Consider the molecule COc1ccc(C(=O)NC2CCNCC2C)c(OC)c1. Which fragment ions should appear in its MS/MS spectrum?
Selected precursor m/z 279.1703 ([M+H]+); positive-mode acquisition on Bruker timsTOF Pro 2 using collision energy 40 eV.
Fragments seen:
{"peak_list": [[165.0552, 100, "C9H9O3+"], [122.0367, 9, "C7H6O2+"], [150.0313, 5, "C8H6O3+"], [135.0449, 3, "C8H7O2+"], [77.0391, 3, "C6H5+"], [107.0495, 2, "C7H7O+"], [109.0651, 2, "C7H9O+"]]}
CCS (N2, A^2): 169.0
